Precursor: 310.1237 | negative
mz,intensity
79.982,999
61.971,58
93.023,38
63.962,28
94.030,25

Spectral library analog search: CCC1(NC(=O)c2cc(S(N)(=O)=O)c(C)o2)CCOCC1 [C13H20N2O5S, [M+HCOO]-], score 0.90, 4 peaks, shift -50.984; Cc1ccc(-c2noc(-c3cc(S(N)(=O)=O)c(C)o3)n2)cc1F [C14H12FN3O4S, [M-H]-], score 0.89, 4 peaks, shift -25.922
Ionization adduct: [M-H]-
Suggest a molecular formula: C14H21N3O3S
Which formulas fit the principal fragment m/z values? 79.982 H2NO2S-; 61.971 NOS-
Enter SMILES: N(CC1C(C)(C)C1(C)C)C(=O)c1ccnc(S(N)(=O)=O)c1
Substance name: 2-sulfamoyl-N-[(2,2,3,3-tetramethylcyclopropyl)methyl]pyridine-4-carboxamide
Which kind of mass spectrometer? Bruker timsTOF Pro 2
CE: 60 eV
CCS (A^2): 185.6
